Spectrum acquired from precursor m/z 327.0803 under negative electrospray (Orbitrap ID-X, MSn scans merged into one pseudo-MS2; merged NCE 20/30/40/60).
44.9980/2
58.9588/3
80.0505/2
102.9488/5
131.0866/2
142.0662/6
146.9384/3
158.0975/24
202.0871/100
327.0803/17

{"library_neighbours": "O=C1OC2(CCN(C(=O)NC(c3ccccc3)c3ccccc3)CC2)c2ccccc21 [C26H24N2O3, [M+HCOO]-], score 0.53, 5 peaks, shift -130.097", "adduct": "[M-H]-", "formula": "C17H16N2O3S", "fragments": "202.0871 C12H12NO2-, 158.0975 C11H12N-, 142.0662 C10H8N-", "smiles": "O=C1OC2(CCN(C(=O)Nc3cccs3)CC2)c2ccccc21"}
